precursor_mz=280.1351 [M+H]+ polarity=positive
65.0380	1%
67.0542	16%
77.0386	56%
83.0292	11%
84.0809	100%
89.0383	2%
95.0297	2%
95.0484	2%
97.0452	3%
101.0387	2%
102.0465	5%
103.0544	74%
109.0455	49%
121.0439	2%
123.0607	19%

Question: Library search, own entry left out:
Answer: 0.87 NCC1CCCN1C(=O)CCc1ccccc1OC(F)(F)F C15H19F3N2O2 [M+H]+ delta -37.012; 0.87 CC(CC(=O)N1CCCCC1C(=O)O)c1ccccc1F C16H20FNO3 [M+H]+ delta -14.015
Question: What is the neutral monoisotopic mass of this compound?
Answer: 279.1271
Question: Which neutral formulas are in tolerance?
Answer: C8H18FN7OS (+0.2 ppm), C15H18FNO3 (+2.7 ppm), C9H19FN5O2P (+6.4 ppm), C10H18F5NO2 (+7.4 ppm), C8H21N7S2 (-7.7 ppm); 18 CHNOPSFCl formulas within 10 ppm
Question: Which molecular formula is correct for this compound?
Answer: C15H18FNO3
Question: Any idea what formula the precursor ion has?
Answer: C15H19FNO3+
Question: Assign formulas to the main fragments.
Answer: 123.0607 C8H8F+; 109.0455 C7H6F+; 103.0544 C8H7+; 84.0809 C5H10N+; 77.0386 C6H5+
Question: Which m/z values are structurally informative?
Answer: 109.0455 = fluorobenzyl, 77.0386 = phenyl
Question: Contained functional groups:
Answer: carboxylic acid; amide; benzene ring; aryl fluoride
Question: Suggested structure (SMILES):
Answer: O=C(CCc1ccccc1F)NC1(C(=O)O)CCCC1
Question: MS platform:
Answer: Bruker timsTOF Pro 2
Question: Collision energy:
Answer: 60 eV
Question: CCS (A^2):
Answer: 157.1
